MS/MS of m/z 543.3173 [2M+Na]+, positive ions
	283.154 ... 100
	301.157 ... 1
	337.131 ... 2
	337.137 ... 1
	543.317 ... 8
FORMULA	C14H20N4O
PRECURSOR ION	C28H40N8NaO2+
RDBE	7
INSTRUMENT	Bruker timsTOF Pro 2
COLLISION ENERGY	20 eV
CCS	243.1
